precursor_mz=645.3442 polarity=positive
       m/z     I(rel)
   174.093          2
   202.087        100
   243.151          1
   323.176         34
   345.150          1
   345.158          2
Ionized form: [2M+H]+
Neutral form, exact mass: 322.1681
What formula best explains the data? C20H22N2O2
What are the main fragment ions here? 323.176 C20H23N2O2+; 202.087 C12H12NO2+
Structural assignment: CCc1ccccc1NC(=O)C1CCCN1C(=O)c1ccccc1
MS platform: Bruker timsTOF Pro 2
Energy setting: 20 eV
CCS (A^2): 250.8
